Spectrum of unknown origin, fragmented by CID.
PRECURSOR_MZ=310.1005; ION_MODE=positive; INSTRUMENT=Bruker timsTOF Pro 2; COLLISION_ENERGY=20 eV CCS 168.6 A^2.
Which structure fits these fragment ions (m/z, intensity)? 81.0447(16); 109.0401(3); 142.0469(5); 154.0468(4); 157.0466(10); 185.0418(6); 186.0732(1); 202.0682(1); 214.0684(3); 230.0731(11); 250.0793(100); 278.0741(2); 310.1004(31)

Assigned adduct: [M+H]+. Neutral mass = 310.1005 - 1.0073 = 309.0932 Da.
Elemental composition C14H13F2N3O3 (+2.3 ppm, RDBE 9), picked from 48 formulas within 10 ppm.
So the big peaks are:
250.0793 C12H10F2N3O+, loss of C2H4O2
185.0418 C9H7F2O2+, loss of C5H7N3O
157.0466 C8H7F2O+, loss of C6H7N3O2
154.0468 C8H6F2N+, loss of C6H8N2O3
142.0469 C7H6F2N+, loss of C7H8N2O3
109.0401 C5H5N2O+, loss of C9H9F2NO2
81.0447 C4H5N2+, loss of C10H9F2NO3
Explained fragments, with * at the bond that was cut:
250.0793 *C(NC(=O)Cn1cccn1)c1cc(F)ccc1F
185.0418 *C(C(=O)OC)c1cc(F)ccc1F
157.0466 *C(=O)C(*)c1cc(F)ccc1F
142.0469 *NC(*)c1cc(F)ccc1F
Solution: methyl 2-(2,5-difluorophenyl)-2-[2-(1H-pyrazol-1-yl)acetamido]acetate (C14H13F2N3O3), SMILES COC(=O)C(NC(=O)Cn1cccn1)c1cc(F)ccc1F.
